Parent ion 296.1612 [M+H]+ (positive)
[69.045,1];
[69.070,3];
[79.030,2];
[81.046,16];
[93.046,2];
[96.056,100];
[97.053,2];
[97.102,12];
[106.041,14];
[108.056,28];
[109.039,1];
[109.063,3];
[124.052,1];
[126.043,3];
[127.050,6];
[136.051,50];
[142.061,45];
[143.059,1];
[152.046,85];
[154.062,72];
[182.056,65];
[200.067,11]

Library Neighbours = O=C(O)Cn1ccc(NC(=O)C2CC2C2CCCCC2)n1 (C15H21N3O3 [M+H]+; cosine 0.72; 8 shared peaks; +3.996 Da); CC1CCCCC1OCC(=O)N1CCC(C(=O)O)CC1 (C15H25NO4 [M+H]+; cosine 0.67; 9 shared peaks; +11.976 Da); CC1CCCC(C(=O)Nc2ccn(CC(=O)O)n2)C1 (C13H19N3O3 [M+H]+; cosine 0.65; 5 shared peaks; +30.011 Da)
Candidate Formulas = C11H22FN3O5 (-1.4 ppm), C7H18F5N7 (-1.6 ppm), C14H21N3O4 (+2.4 ppm); 20 CHNOPSFCl formulas within 10 ppm
Formula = C14H21N3O4
Precursor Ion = C14H22N3O4+
Fragments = 182.056 C7H8N3O3+, 154.062 C6H8N3O2+, 152.046 C6H6N3O2+, 136.051 C6H6N3O+, 96.056 C4H6N3+
Name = 2-(3-{2-[(3-methylcyclohexyl)oxy]acetamido}-1H-pyrazol-1-yl)acetic acid
Smiles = CC1CCCC(OCC(=O)Nc2ccn(CC(=O)O)n2)C1
Instrument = Bruker timsTOF Pro 2
Collision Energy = 40 eV
Ccs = 178.8
